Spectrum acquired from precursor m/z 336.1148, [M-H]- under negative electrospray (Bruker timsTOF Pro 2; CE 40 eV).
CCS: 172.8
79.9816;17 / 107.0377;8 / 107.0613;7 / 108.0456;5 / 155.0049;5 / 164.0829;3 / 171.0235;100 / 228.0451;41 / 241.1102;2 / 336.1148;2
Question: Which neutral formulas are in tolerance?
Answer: C13H21ClF5NO (-3.3 ppm), C14H19N5O3S (+3.6 ppm), C11H17F2N5O5 (+6.8 ppm), C18H21ClFNO2 (-7.1 ppm), C11H20F5N3OS (-7.9 ppm); 58 CHNOPSFCl formulas within 10 ppm
Question: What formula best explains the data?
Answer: C14H19N5O3S
Question: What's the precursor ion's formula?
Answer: C14H18N5O3S-
Question: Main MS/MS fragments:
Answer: 228.0451 C8H10N3O3S-; 171.0235 C6H7N2O2S-; 164.0829 C8H10N3O-; 107.0613 C6H7N2-; 79.9816 H2NO2S-
Question: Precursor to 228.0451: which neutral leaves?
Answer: C6H8N2
Question: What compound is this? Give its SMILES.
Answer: n1cc(S(N)(=O)=O)cc(C(=O)N(C)Cc2cnn(C)c2C)c1C
